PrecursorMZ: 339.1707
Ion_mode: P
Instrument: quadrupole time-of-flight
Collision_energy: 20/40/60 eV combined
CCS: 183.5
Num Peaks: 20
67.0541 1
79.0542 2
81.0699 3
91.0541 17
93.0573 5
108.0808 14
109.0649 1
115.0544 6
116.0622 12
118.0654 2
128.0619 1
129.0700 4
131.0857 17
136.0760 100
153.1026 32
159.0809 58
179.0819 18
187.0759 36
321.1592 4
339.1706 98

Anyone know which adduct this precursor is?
[M+H]+
Mass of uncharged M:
338.1630
Assign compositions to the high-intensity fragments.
187.0759 C12H11O2+; 159.0809 C11H11O+; 136.0760 C8H10NO+
Determine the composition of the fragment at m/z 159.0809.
C11H11O+
Which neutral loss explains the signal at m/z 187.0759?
C8H12N2O
Deduce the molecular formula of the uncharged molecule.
C20H22N2O3
Proposed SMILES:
Cc1cc2occ(CC(=O)NCc3[nH]cc(C)c(=O)c3C)c2cc1C
